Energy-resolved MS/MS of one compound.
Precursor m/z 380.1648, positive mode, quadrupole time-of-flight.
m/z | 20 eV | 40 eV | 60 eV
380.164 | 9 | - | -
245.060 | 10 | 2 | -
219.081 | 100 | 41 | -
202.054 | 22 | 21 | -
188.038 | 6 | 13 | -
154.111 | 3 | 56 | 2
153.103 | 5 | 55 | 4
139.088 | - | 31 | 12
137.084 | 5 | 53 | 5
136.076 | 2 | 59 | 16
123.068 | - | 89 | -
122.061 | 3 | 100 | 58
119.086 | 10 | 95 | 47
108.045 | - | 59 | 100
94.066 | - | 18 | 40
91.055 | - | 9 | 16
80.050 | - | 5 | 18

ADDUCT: [M+H]+
FRAGMENTS: 202.054 C8H12NO3S+; 188.038 C7H10NO3S+; 154.111 C8H14N2O+; 153.103 C8H13N2O+; 139.088 C7H11N2O+; 137.084 C8H11NO+; 136.076 C8H10NO+; 123.068 C7H9NO+
FORMULA: C18H25N3O4S
SMILES: C1CS(=O)(=O)C2(CN(C(=O)NCc3cccc(CC)c3)C2)C1C(=O)NC
